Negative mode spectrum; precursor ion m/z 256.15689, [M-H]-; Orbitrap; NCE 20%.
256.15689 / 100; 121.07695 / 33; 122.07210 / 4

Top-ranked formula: C14H19N5
Composition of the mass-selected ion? C14H18N5-
RDBE: 8
Structure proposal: C1CC(c2ncc[nH]2)CCN1c1nc(C)cnc1C
